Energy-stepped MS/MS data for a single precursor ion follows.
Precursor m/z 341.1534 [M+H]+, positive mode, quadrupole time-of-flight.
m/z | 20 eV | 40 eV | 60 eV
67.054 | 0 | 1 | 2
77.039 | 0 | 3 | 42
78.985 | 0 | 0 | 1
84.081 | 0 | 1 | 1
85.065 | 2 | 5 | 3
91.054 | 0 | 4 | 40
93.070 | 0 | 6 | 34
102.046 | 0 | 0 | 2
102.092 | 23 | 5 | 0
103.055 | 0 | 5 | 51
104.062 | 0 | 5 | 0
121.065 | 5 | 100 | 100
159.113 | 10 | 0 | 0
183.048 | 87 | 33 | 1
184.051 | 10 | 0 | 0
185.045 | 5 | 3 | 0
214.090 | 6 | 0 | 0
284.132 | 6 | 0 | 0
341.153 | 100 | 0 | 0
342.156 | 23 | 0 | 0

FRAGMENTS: 183.048 C9H11O2S+, 159.113 C7H15N2O2+, 103.055 C8H7+, 102.092 C5H12NO+, 91.054 C7H7+, 77.039 C6H5+
FORMULA: C16H24N2O4S
SMILES: CC(c1ccc(S(C)(=O)=O)cc1)N(C)C(=O)NCC1CCCO1
